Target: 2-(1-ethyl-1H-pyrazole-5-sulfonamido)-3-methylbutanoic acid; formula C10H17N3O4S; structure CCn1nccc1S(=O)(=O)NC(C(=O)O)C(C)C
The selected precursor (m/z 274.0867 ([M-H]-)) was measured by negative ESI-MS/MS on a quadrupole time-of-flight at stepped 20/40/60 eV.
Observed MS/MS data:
67.030 11 C3H3N2-
77.965 15 NO2S-
95.061 14 C5H7N2-
146.003 24 C3H4N3O2S-
159.024 67 C5H7N2O2S-
174.035 100 C5H8N3O2S-
274.087 59 C10H16N3O4S-
